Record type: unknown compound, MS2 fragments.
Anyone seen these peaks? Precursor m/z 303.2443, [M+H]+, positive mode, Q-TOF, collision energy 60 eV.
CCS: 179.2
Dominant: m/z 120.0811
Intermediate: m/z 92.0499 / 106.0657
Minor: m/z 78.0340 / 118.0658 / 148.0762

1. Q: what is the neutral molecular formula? C19H30N2O
2. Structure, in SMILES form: CC(C)(C)C1CCCN(C(=O)CCCc2ccccn2)CC1
